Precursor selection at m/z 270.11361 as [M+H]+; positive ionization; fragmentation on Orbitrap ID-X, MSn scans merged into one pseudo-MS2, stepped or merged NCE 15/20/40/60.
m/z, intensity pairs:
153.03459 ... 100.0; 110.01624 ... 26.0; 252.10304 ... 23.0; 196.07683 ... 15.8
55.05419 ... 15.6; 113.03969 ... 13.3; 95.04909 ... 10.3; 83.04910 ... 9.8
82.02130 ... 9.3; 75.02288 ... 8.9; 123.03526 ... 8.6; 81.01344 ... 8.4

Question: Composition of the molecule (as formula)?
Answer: C13H16FNO4
Question: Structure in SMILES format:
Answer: COc1ccc(C(=O)NC(C)C(C)C(=O)O)c(F)c1
